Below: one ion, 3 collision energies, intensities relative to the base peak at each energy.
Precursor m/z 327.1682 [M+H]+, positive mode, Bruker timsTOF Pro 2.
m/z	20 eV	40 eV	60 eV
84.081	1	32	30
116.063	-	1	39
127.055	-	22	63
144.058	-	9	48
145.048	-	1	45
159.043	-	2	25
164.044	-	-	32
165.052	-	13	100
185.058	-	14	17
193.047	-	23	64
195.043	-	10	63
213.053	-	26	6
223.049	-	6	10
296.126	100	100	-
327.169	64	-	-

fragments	296.126 C16H17F3NO+; 213.053 C11H8F3O+; 195.043 C11H6F3+; 193.047 C11H7F2O+; 185.058 C10H8F3+; 159.043 C8H6F3+; 144.058 C10H8O+; 84.081 C5H10N+
formula	C17H21F3N2O
smiles	CNCC1CCCN1C(=O)C1CC1c1ccc(C(F)(F)F)cc1
